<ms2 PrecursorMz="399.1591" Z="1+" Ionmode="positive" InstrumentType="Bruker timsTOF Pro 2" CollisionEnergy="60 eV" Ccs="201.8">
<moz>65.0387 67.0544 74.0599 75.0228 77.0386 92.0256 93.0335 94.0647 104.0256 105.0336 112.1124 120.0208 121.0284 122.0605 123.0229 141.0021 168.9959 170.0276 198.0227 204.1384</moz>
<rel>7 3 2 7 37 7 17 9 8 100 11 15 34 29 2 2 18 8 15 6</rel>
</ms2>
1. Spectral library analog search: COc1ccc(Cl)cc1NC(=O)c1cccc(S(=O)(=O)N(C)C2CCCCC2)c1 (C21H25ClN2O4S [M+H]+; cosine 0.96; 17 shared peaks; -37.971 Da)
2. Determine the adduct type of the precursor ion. [M+H]+
3. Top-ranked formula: C18H26N2O6S
4. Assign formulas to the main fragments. 198.0227 C8H8NO3S+; 168.9959 C7H5O3S+; 122.0605 C7H8NO+; 105.0336 C7H5O+; 77.0386 C6H5+
5. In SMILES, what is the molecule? CC(O)C(NC(=O)c1cccc(S(=O)(=O)N(C)C2CCCCC2)c1)C(=O)O
